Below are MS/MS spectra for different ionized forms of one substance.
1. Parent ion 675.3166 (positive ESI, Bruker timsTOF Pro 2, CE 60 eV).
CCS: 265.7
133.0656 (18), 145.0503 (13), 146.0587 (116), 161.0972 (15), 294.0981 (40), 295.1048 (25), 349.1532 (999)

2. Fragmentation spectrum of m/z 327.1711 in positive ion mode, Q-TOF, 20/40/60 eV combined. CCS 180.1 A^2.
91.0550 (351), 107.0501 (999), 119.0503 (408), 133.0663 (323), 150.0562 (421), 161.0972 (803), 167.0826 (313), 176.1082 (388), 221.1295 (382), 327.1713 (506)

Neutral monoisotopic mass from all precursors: 326.1637 from 675.3166 as [2M+Na]+; 326.1638 from 327.1711 as [M+H]+.
Question: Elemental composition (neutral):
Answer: C19H22N2O3
Question: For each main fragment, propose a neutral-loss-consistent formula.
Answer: from the [2M+Na]+ precursor, 349.1532 C19H22N2NaO3+, 146.0587 C7H9NNaO+
Question: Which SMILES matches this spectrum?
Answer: O=C(NCc1ccccc1OCC1CC1)c1noc2c1CCCC2
